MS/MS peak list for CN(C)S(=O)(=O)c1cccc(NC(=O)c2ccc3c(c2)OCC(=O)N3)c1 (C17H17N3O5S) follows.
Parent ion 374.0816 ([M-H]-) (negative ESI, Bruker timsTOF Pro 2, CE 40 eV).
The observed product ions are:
Dominant (over 30%) at m/z 266.071.
Intermediate (5 to 30%) at m/z 106.030 / 148.040 / 209.073 / 210.080 / 332.071 / 374.083.
Minor (up to 5%) at m/z 90.035 / 147.032 / 224.059.
